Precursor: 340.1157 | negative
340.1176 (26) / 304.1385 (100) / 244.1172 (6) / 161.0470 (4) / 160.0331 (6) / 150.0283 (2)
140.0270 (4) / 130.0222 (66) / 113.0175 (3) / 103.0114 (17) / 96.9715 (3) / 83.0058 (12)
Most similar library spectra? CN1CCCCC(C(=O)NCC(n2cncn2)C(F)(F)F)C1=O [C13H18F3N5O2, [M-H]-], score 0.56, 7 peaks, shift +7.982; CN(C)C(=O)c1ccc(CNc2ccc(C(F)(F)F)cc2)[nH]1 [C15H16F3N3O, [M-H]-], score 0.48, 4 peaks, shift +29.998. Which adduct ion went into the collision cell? [M+Cl]-. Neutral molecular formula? C12H18F3N5O. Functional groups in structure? amide, secondary amine, piperidine, trifluoromethyl. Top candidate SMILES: CC1NCCCC1C(=O)NCC(n1cncn1)C(F)(F)F. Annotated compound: (2R,3R)-2-methyl-N-[3,3,3-trifluoro-2-(1H-1,2,4-triazol-1-yl)propyl]piperidine-3-carboxamide. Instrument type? Bruker timsTOF Pro 2. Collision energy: 20/40/60 eV combined. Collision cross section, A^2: 169.7.
